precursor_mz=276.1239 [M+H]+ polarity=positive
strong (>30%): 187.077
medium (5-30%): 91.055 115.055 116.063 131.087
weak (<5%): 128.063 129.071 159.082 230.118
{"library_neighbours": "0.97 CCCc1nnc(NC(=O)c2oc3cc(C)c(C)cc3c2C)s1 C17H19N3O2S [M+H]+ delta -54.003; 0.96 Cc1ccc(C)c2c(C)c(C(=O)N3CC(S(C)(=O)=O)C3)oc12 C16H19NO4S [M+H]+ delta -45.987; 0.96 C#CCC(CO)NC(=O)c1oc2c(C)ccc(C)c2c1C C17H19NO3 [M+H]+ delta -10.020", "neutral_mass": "275.1158", "formula": "C15H17NO4", "smiles": "Cc1ccc(C)c2c(C)c(C(=O)NC(C)C(=O)O)oc12", "instrument": "Bruker timsTOF Pro 2", "collision_energy": "20/40/60 eV combined"}
